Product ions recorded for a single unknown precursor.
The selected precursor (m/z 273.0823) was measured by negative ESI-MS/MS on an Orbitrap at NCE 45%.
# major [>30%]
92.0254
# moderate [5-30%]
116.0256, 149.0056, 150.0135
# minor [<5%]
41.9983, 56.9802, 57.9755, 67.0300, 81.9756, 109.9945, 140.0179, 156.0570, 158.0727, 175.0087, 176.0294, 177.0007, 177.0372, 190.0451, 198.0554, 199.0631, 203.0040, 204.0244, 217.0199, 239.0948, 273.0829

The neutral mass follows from [M-H]- as 273.0823 + 1.0073 = 274.0896 Da.
Exam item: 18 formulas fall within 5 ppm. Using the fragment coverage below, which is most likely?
C10H15FN4O2S -1.5 ppm, 84%
C8H9F3N8 -2.4 ppm, 62%
C13H14N4OS +2.7 ppm, 92%
C13H14N4OS (+2.7 ppm, RDBE 9) gives the best fit to the product ions.
Key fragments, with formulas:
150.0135 C6H4N3S-, loss of C7H9NO
67.0300 C3H3N2-, loss of C10H10N2OS
Likely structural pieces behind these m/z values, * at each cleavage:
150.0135 *c1csc(-c2cnc[nH]2)n1
67.0300 *c1cnc[nH]1
The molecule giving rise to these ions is n1c(C(=O)N(CC=C)C2CC2)csc1-c1cnc[nH]1 (C13H14N4OS).
